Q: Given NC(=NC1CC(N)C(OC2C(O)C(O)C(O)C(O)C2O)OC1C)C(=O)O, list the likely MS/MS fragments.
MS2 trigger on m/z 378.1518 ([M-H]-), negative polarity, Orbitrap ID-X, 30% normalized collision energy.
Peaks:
masses = [57.034, 70.029, 71.013, 73.029, 83.013, 84.045, 85.029, 87.008, 97.029, 99.008, 101.024, 110.060, 125.024, 128.071, 154.098, 161.045, 172.108, 179.055, 198.087, 378.151];
heights = [2, 3, 4, 8, 3, 3, 8, 3, 4, 2, 10, 13, 6, 12, 13, 100, 77, 11, 6, 22];
annotation = ["C3H5O-", "C3H4NO-", "C3H3O2-", "C3H5O2-", "C4H3O2-", "C4H6NO-", "C4H5O2-", "C3H3O3-", "C5H5O2-", "C4H3O3-", "C4H5O3-", "C6H8NO-", "C6H5O3-", "C6H10NO2-", "C7H12N3O-", "C6H9O5-", "C7H14N3O2-", "C6H11O6-", "C8H12N3O3-", "C14H24N3O9-"]
